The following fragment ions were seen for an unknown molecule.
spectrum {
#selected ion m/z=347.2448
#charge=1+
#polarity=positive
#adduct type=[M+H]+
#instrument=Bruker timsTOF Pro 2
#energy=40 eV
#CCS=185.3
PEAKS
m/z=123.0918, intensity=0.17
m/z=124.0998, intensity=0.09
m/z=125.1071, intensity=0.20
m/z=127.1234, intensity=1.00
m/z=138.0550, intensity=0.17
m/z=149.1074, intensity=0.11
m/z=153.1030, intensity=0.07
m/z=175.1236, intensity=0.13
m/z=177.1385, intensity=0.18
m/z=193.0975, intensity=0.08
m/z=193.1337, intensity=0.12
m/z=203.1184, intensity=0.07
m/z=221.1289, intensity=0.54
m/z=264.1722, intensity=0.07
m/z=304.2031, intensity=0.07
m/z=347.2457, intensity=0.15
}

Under [M+H]+, neutral M equals 347.2448 - 1.0073 = 346.2375 Da.
Tolerance 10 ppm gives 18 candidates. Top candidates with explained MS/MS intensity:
C12H30N10S -0.1 ppm, 91%
C19H30N4O2 +1.9 ppm, 100%
C14H31ClN8 +4.3 ppm, 84%
C12H27FN10O +6.3 ppm, 91%
C15H26N10 +9.6 ppm, 67%
Top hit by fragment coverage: C19H30N4O2 [+1.9 ppm, RDBE 7]
The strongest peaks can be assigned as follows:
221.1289 C12H17N2O2+, loss of C7H14N2
193.1337 C11H17N2O+, loss of C8H14N2O
177.1385 C11H17N2+, loss of C8H14N2O2
175.1236 C11H15N2+, loss of C8H16N2O2
149.1074 C9H13N2+, loss of C10H18N2O2
138.0550 C7H8NO2+, loss of C12H23N3
127.1234 C7H15N2+, loss of C12H16N2O2
125.1071 C7H13N2+, loss of C12H18N2O2
123.0918 C7H11N2+, loss of C12H20N2O2
Output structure O=C(C1CC1C(=O)N1CCN2CCCC2C1)N1CCN2CCCC2C1, formula C19H30N4O2.
